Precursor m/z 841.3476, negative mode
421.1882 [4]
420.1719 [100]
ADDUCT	[2M-H]-
FORMULA	C19H27N5O4S
PRECURSOR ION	C38H53N10O8S2-
SMILES	O=C(CN1CCN(S(=O)(=O)c2ccc3[nH]c(=O)[nH]c3c2)CC1)N1CCCCCC1
INSTRUMENT	Bruker timsTOF Pro 2
COLLISION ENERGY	60 eV
CCS	277.9
